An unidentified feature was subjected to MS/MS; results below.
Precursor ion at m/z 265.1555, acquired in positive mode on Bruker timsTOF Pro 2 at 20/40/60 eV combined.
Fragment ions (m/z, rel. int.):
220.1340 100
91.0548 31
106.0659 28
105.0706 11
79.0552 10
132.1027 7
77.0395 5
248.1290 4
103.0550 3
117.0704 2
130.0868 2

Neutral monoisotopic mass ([M+H]+): 265.1555 - 1.0073 = 264.1482 Da
The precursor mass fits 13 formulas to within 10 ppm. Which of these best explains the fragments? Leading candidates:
C14H20N2O3 +3.1 ppm, 100%
C8H21N6O2P +7.1 ppm, 62%
C7H17FN8O2 +9.0 ppm, 69%
Chosen: C14H20N2O3. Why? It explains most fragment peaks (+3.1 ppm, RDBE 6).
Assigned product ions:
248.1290 C14H18NO3+, loss of ammonia (H3N)
220.1340 C13H18NO2+, loss of formamide (or NH3 + CO) (CH3NO)
132.1027 C6H14NO2+, loss of C8H7NO
106.0659 C7H8N+, loss of C7H13NO3
103.0550 C8H7+, loss of C6H14N2O3
91.0548 C7H7+, loss of C7H14N2O3; benzyl/tropylium
79.0552 C6H7+, loss of C8H14N2O3
77.0395 C6H5+, loss of C8H16N2O3; phenyl
Fragments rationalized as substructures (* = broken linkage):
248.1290 *C(C(=O)N1CCOC(COC)C1)c1ccccc1
220.1340 *CC1CN(C(=O)C(*)c2ccccc2)CCO1
132.1027 *N1CCOC(COC)C1
106.0659 *C(N)c1ccccc1
Answer: C14H20N2O3, COCC1CN(C(=O)C(N)c2ccccc2)CCO1
